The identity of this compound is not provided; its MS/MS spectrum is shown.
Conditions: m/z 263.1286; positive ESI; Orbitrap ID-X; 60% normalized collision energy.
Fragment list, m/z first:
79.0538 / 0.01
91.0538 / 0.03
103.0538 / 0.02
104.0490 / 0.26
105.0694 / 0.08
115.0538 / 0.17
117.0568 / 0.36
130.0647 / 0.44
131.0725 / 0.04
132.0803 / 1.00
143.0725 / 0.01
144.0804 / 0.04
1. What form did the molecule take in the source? [M+H]+
2. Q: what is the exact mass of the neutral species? 262.1218
3. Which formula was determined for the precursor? C16H15N4+
4. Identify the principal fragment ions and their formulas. 144.0804 C10H10N+; 132.0803 C9H10N+; 131.0725 C9H9N+; 130.0647 C9H8N+; 117.0568 C8H7N+; 115.0538 C9H7+; 104.0490 C7H6N+
5. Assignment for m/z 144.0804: C10H10N+
6. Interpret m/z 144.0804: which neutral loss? C6H5N3
7. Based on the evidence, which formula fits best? C16H14N4
8. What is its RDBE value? 12
9. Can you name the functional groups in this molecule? nitrile, pyridine
10. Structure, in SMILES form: N#Cc1cccc(N2CCC=C(c3ccncc3)C2)n1
